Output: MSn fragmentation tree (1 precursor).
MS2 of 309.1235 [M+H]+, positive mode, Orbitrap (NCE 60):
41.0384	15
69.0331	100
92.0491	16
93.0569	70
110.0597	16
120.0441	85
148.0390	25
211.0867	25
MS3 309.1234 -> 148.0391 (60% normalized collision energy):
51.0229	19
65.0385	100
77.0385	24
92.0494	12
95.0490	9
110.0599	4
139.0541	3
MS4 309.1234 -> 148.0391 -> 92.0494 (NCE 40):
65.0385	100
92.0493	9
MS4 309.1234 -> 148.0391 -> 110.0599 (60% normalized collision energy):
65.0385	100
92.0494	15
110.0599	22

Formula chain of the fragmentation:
C18H17N2O3+ -(C10H11NO)-> C8H6NO2+ -(C2O2)-> C6H6N+
Q: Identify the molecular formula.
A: C18H16N2O3
Q: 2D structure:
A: Cc1ccc2c(c1)NC(=O)c1cc(NC(=O)C3CC3)ccc1O2
